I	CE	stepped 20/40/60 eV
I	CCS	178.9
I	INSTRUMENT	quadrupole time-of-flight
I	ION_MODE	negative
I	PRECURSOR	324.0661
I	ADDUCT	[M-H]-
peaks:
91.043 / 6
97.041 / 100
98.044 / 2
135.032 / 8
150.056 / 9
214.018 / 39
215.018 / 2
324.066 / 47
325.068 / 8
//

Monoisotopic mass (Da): 325.0732. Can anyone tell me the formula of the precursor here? C13H14N3O5S-. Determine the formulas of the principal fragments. 214.018 C8H8NO4S-; 97.041 C4H5N2O-. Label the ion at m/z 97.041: C4H5N2O-. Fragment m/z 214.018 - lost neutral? C5H6N2O. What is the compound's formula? C13H15N3O5S. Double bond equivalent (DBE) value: 8. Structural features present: ester; methoxy; sulfonamide; benzene ring. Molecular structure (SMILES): COC(=O)c1ccc(S(=O)(=O)NCCc2nc(C)no2)cc1.
